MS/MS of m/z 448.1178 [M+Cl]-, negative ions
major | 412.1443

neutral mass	413.1488
formula	C23H19N5O3
smiles	COC(=O)Nc1ccc(NC(=O)c2cn(-c3ccccc3)nc2-c2cccnc2)cc1
instrument	Orbitrap ID-X
collision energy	20% (normalized)
